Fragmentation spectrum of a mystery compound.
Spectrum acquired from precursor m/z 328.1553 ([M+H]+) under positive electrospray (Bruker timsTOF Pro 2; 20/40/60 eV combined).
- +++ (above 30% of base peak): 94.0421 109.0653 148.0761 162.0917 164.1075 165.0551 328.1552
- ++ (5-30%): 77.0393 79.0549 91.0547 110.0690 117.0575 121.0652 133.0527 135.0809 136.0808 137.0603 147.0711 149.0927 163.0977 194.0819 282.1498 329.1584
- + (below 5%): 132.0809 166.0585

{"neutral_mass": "327.1471", "precursor_ion": "C19H22NO4+", "fragments": "165.0551 C9H9O3+; 148.0761 C9H10NO+; 109.0653 C7H9O+", "diagnostic_ions": "91.0547 = benzyl/tropylium; 77.0393 = phenyl", "formula": "C19H21NO4", "rdbe": "10", "groups": "carboxylic acid; methoxy; tertiary amine; benzene ring", "smiles": "COc1cccc(C(C(=O)O)N2CCc3cc(OC)ccc3C2)c1", "name": "2-(6-methoxy-1,2,3,4-tetrahydroisoquinolin-2-yl)-2-(3-methoxyphenyl)acetic acid"}
